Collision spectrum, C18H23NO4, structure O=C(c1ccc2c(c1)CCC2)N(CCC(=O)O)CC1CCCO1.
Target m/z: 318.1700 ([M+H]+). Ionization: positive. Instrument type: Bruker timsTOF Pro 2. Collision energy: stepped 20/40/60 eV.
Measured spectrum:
data:
- [91.0550, 8.1, "C7H7+"]
- [114.0919, 6.0, "C6H12NO+"]
- [115.0548, 20.5, "C9H7+"]
- [117.0705, 24.2, "C9H9+"]
- [145.0659, 100.0, "C10H9O+"]
- [318.1708, 15.6, "C18H24NO4+"]
Ion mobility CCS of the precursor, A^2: 177.3
